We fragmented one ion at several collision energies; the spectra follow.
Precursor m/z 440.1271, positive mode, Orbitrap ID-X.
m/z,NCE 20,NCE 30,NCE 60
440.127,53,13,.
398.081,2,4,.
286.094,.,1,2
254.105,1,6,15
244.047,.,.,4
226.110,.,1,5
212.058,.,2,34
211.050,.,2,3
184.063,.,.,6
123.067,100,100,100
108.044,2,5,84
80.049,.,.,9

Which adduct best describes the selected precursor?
[M+H]+
Give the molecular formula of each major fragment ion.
123.067 C7H9NO+; 108.044 C6H6NO+
Provide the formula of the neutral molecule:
C22H21N3O5S
Please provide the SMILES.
CCCN1C(=O)c2cc(S(=O)(=O)Nc3ccccc3OC)ccc2Oc2cccnc21
